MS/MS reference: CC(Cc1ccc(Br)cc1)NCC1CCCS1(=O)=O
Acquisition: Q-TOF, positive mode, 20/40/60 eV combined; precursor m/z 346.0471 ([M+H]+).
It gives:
peaks <- data.frame(m_z = c(168.965, 196.996, 150.059, 346.047, 117.070, 118.078, 90.047, 133.032, 89.039, 91.054),
  ab = c(100, 34, 34, 30, 24, 19, 8, 5, 5, 3))
CCS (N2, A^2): 171.2
